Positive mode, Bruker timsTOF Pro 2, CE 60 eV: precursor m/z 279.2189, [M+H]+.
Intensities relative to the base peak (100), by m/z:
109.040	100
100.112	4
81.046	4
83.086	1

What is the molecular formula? C15H26N4O
Which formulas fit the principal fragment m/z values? 109.040 C5H5N2O+; 100.112 C6H14N+; 81.046 C4H5N2+
Present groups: amide; tertiary amine; piperidine; pyrazole
Annotated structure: Cc1c[nH]nc1C(=O)NCC(C)(C)N1CCCC(C)C1
Can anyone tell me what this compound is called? 4-methyl-N-[2-methyl-2-(3-methylpiperidin-1-yl)propyl]-1H-pyrazole-3-carboxamide
